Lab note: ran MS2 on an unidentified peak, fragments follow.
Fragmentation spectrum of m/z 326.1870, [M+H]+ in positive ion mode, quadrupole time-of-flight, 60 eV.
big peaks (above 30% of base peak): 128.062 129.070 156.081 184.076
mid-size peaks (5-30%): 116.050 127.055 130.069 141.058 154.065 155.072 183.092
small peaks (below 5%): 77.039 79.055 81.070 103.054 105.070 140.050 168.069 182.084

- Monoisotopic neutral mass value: 325.1790
- formula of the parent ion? C19H24N3O2+
- Identify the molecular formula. C19H23N3O2
- How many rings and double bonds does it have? 10
- Can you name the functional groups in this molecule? amide; benzene ring; pyridine
- Structure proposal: Cc1cc(C(=O)NC2CCC(C(N)=O)CC2)c2nccc(C)c2c1
